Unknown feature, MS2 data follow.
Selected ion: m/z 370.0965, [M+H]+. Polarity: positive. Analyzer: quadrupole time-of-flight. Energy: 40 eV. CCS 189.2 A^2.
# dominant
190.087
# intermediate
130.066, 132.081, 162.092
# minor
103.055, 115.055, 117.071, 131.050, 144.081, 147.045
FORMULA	C19H16ClN3O3
SMILES	N1(Cc2nc(-c3cccc(Cl)c3)no2)Cc2ccccc2C(C(=O)O)C1
